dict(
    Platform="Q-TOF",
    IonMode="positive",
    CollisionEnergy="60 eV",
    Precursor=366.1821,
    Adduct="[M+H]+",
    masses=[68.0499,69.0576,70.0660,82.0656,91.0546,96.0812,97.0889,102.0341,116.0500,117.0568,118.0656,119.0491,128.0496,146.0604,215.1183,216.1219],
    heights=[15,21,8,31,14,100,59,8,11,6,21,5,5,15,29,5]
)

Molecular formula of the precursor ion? C21H24N3O3+
Determine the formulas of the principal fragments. 215.1183 C13H15N2O+; 97.0889 C6H11N+; 96.0812 C6H10N+; 82.0656 C5H8N+; 69.0576 C4H7N+
Loss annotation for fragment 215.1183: C8H9NO2
Is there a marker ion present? 70.0660 = pyrrolinium (proline/pyrrolidine immonium)
Formula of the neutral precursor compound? C21H23N3O3
Rings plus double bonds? 12
Predicted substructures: amide, methoxy, tertiary amine, nitrile, benzene ring, pyrrolidine
Report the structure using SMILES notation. COc1ccc(NC(=O)C2CCCN2CCOc2cccc(C#N)c2)cc1
